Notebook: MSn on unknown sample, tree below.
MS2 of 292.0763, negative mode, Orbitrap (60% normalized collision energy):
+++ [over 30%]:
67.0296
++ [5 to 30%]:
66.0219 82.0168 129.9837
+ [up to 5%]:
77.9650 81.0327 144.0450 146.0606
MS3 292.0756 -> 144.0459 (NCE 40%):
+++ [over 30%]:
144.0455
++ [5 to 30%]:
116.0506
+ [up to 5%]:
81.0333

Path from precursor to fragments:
C13H14N3O3S- -(C4H8N2O2S)-> C9H6NO-
ADDUCT	[M-H]-
FORMULA	C13H15N3O3S
SMILES	COc1cccc2c1CCC2NS(=O)(=O)c1cn[nH]c1
